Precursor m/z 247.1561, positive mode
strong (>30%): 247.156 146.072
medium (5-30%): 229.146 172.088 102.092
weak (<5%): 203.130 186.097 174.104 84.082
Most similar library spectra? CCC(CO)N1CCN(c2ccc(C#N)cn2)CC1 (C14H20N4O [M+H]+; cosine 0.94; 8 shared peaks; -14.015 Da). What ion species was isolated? [M+H]+. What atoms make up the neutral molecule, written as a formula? C13H18N4O. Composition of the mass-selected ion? C13H19N4O+. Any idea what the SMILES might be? CC(O)CN1CCN(c2ccc(C#N)cn2)CC1. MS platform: Bruker timsTOF Pro 2. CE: 20 eV. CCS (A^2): 163.1.
